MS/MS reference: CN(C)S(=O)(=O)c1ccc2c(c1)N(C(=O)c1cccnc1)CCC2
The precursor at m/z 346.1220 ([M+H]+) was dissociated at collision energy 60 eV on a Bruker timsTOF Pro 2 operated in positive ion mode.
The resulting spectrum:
77.0383 13 = C6H5+;
78.0340 93 = C5H4N+;
105.0701 13 = C8H9+;
106.0293 100 = C6H4NO+;
154.0657 25;
167.0736 22;
181.0776 53 = C12H9N2+;
182.0606 52;
194.0830 13;
209.0719 43 = C13H9N2O+;
210.0888 45;
237.1028 15 = C15H13N2O+
CCS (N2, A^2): 176.6
